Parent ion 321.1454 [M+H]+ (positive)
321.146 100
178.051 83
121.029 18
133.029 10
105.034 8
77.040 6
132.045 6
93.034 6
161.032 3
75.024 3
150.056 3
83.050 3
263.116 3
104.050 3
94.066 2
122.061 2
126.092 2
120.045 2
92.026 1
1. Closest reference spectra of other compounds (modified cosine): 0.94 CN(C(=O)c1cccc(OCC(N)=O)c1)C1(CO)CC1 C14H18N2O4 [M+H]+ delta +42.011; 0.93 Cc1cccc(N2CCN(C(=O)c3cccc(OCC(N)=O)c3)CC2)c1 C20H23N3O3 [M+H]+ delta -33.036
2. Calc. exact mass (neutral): 320.1372
3. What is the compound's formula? C16H20N2O5
4. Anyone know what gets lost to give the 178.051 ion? C7H13NO2
5. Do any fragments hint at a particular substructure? 105.034 = benzoyl; 77.040 = phenyl
6. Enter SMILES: NC(=O)COc1cccc(C(=O)N2CCOCC23CCOC3)c1
7. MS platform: Bruker timsTOF Pro 2
8. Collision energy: stepped 20/40/60 eV
9. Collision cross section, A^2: 169.8
